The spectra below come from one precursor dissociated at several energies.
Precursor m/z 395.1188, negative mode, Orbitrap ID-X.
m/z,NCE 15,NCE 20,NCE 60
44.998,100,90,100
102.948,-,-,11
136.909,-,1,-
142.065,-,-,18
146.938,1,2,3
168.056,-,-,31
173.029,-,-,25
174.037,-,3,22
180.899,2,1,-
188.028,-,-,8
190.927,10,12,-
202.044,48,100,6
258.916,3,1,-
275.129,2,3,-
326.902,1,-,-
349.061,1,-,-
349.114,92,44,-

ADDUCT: [M+HCOO]-
FRAGMENTS: 349.114 C19H17N4OS-, 202.044 C10H8N3S-
FORMULA: C19H18N4OS
SMILES: Cc1ccc(CNC(=O)CSc2ccc(-c3ccncc3)nn2)cc1
